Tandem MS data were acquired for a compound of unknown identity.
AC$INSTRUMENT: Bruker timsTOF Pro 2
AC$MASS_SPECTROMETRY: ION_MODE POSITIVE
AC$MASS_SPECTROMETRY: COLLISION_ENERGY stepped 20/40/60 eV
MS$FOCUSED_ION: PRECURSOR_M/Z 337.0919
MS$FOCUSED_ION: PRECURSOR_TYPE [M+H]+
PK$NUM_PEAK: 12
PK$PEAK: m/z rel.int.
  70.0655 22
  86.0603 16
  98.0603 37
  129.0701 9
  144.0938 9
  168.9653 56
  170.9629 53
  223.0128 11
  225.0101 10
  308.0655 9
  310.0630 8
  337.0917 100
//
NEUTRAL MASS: 336.0837
PRECURSOR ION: C16H22BrN2O+
FRAGMENTS: 168.9653 C7H6Br+, 98.0603 C5H8NO+, 70.0655 C4H8N+
DIAGNOSTIC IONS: 70.0655 = pyrrolinium (proline/pyrrolidine immonium)
FORMULA: C16H21BrN2O
RDBE: 7
GROUPS: amide, secondary amine, benzene ring, pyrrolidine, aryl bromide
NAME: N-{[1-(4-bromophenyl)cyclobutyl]methyl}pyrrolidine-3-carboxamide
SMILES: O=C(NCC1(c2ccc(Br)cc2)CCC1)C1CCNC1
